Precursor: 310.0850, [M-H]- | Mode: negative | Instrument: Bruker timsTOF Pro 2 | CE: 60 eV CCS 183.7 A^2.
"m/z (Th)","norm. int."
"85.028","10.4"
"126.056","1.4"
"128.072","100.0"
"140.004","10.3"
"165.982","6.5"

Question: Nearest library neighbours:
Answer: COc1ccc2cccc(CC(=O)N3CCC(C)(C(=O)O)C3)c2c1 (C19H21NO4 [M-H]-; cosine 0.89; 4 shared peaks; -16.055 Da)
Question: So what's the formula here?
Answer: C15H18ClNO4
Question: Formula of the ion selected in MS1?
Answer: C15H17ClNO4-
Question: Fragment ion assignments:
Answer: 165.982 C8H3ClO2-, 140.004 C7H5ClO-, 128.072 C6H10NO2-, 85.028 C4H5O2-
Question: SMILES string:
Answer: COc1ccc(Cl)cc1CC(=O)N1CCC(C)(C(=O)O)C1
